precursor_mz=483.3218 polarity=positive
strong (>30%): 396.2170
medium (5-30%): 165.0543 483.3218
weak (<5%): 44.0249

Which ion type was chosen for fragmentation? [M]+. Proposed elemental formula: C29H43N2O4+. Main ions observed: 396.2170 C24H30NO4+. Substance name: Otilonium. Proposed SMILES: CCCCCCCCOc1ccccc1C(=O)Nc1ccc(C(=O)OCC[N+](C)(CC)CC)cc1. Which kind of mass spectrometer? Orbitrap ID-X. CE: 30% (normalized).
